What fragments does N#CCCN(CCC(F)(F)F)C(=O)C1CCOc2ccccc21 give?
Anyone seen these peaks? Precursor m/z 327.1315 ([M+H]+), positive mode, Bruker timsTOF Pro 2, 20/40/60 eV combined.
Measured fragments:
77.0391 6 C6H5+
79.0546 6 C6H7+
103.0551 5
105.0708 41
115.0550 2
126.0534 2 C4H7F3N+
133.0290 3 C8H5O2+
133.0658 100
327.1321 16 C16H18F3N2O2+
CCS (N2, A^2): 165.7
